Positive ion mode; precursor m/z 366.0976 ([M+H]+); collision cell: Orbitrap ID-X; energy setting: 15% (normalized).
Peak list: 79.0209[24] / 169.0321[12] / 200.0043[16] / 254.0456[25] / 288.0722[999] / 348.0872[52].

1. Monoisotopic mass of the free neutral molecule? 365.0909
2. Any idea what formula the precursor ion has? C15H19F3NO4S+
3. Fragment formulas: 348.0872 C15H17F3NO3S+
4. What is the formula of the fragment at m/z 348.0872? C15H17F3NO3S+
5. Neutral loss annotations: H2O (water) to 348.0872
6. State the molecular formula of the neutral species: C15H18F3NO4S
7. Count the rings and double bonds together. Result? 6
8. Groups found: amide; sulfone; alcohol; benzene ring; trifluoromethyl
9. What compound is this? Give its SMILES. CS(=O)(=O)c1cc(CNC(=O)C2(O)CCCC2)cc(C(F)(F)F)c1
